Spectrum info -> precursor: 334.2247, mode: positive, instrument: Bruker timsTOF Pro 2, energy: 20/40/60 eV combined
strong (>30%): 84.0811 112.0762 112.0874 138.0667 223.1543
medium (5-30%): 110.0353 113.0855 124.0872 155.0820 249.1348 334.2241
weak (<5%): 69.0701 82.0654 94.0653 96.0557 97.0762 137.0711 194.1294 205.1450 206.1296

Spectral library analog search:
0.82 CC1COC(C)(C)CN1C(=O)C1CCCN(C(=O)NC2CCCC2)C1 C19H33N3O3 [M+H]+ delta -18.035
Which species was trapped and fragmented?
[M+H]+
Formulas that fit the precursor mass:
C14H28FN5O3 (-0.6 ppm), C17H27N5O2 (+2.8 ppm), C17H35NOS2 (+4.3 ppm), C12H28ClN9 (+5.4 ppm), C22H27N3 (-9.2 ppm); 12 CHNOPSFCl formulas within 10 ppm
So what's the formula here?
C17H27N5O2
Label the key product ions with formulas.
223.1543 C11H19N4O+; 138.0667 C6H8N3O+; 112.0874 C5H10N3+; 112.0762 C6H10NO+; 84.0811 C5H10N+
What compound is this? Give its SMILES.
CCc1cc(NC(=O)C2CCCN(C(=O)NC3CCCC3)C2)[nH]n1
